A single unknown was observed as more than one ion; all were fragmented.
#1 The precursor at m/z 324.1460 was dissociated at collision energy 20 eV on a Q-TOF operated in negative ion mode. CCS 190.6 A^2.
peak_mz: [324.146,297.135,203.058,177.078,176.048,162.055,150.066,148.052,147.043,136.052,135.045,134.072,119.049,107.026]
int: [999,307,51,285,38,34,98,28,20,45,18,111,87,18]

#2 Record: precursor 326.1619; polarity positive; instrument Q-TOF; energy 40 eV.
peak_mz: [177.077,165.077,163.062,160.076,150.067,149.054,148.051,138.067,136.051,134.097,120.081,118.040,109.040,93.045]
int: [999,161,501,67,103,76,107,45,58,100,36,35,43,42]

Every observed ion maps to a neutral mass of 325.1533 from 324.1460 as [M-H]-, 325.1546 from 326.1619 as [M+H]+.
Provide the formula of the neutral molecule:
C17H19N5O2
For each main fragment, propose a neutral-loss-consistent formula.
from the [M-H]- precursor, 203.058 C9H7N4O2-, 177.078 C8H9N4O-, 176.048 C8H6N3O2-, 136.052 C6H6N3O-, 119.049 C8H7O-
Canonical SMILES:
Cc1cccc(NC(=O)CN(C)c2ncnc3onc(C)c23)c1C
